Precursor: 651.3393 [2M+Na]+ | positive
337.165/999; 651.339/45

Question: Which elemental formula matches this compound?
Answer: C17H22N4O2
Question: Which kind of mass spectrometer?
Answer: Bruker timsTOF Pro 2
Question: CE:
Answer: 20/40/60 eV combined
Question: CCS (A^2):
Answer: 278.3
